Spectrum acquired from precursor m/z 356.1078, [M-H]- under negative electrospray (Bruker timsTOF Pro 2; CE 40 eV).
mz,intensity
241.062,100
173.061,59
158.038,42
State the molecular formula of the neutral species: C18H19N3O3S. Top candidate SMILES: CCc1ccc2oc(C(=O)Nc3nnc(CC(C)C)s3)cc(=O)c2c1.
